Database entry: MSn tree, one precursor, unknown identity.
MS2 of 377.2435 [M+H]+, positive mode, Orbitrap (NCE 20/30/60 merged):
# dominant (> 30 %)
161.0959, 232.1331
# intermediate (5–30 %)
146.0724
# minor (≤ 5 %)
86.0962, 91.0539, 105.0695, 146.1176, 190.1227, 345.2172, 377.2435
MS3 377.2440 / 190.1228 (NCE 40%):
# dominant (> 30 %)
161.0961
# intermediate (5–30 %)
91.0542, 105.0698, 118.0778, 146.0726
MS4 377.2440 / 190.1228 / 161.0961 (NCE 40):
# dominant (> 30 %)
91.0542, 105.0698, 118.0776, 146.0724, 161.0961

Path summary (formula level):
C21H33N2O4+, minus C9H17NO3 gives C12H16NO+, minus CH3N gives C11H13O+
Question: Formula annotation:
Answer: C21H32N2O4
Question: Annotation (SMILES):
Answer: COC(=O)C(CC(C)C)NC(=O)CCNC(=O)c1ccc(C(C)(C)C)cc1
